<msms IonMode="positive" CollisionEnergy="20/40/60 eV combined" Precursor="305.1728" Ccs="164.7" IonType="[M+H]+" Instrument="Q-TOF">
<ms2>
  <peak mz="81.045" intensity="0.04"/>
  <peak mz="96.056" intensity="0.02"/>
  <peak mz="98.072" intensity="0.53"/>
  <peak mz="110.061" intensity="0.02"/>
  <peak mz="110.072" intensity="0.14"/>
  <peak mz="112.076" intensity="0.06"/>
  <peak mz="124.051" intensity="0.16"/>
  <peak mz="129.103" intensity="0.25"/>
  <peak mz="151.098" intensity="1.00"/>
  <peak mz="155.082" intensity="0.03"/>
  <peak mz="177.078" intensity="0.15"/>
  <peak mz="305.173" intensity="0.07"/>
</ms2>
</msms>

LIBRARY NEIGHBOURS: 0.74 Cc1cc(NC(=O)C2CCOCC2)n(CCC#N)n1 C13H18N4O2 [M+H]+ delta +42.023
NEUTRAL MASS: 304.1648
CANDIDATE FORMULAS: C13H24F4O3 (-2.1 ppm), C14H20N6O2 (+2.5 ppm), C18H24O4 (-6.4 ppm); 23 CHNOPSFCl formulas within 10 ppm
FORMULA: C14H20N6O2
RDBE: 8
GROUPS: lactam; nitrile; urea; pyrazole
SMILES: Cc1cc(NC(=O)NCC2CC(=O)N(C)C2)nn1CCC#N
NAME: 1-[1-(2-cyanoethyl)-5-methyl-1H-pyrazol-3-yl]-3-[(1-methyl-5-oxopyrrolidin-3-yl)methyl]urea
